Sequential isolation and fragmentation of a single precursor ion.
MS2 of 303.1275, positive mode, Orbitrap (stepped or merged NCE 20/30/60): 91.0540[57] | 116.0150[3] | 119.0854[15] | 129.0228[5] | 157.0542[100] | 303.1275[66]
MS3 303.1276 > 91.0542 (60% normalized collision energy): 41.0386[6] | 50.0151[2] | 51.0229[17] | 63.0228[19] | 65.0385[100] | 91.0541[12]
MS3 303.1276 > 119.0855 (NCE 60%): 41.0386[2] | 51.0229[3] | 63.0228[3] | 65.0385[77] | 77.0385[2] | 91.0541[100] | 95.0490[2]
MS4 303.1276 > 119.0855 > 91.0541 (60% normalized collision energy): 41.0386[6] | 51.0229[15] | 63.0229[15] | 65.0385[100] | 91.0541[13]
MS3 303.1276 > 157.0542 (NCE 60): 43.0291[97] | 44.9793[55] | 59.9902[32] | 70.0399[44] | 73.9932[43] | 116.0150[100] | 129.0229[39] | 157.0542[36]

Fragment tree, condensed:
C15H19N4OS+ -(C8H12N4OS)-> C7H7+
C15H19N4OS+ -(C6H8N4OS)-> C9H11+ -(C2H4)-> C7H7+
C15H19N4OS+ -(C10H10O)-> C5H9N4S+
Adduct	[M+H]+
Formula	C15H18N4OS
Smiles	CCC(C(=O)Nc1nnc2n1CCCS2)c1ccccc1
